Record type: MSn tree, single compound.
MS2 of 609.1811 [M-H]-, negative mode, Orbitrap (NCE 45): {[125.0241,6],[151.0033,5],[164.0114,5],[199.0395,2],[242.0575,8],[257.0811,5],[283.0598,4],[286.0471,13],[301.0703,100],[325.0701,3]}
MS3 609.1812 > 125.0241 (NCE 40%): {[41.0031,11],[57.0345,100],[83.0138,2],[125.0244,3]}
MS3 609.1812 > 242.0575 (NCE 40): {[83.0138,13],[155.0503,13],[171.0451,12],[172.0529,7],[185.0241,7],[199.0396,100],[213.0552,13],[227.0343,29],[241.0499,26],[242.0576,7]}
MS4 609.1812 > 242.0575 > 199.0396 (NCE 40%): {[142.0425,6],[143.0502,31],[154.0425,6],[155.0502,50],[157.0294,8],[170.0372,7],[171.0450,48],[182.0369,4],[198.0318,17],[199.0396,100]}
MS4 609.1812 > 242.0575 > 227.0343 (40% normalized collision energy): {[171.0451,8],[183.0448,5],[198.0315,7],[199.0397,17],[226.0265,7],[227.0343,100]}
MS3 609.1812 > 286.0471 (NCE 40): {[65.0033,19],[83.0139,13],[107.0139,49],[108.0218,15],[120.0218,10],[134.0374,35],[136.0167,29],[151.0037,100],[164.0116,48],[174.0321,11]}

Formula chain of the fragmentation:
C28H33O15- -(C22H28O12)-> C6H5O3-
C28H33O15- -(C14H23O11)-> C14H10O4- -(C2H3O)-> C12H7O3-
C28H33O15- -(C14H23O11)-> C14H10O4- -(CH3)-> C13H7O4-
C28H33O15- -(C13H23O9)-> C15H10O6-
Question: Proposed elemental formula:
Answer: C28H34O15
Question: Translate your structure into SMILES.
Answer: COc1ccc(C2CC(=O)c3c(O)cc(OC4OC(COC5OC(C)C(O)C(O)C5O)C(O)C(O)C4O)cc3O2)cc1O
Question: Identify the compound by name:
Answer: hesperidin
Question: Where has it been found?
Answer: Citrus reticulata, Citrus deliciosa, Citrus unshiu and others
